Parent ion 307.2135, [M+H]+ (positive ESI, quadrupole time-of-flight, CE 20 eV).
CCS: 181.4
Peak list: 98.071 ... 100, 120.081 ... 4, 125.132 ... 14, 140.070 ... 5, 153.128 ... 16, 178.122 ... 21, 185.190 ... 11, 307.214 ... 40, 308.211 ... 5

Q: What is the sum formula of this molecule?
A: C16H26N4O2
Q: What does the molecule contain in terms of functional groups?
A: amide, pyrazole
Q: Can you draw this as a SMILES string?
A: CC1CC(C(=O)NCC(=O)Nc2ccn(C)n2)CC(C)(C)C1
Q: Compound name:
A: N-(1-methyl-1H-pyrazol-3-yl)-2-[(3,3,5-trimethylcyclohexyl)formamido]acetamide
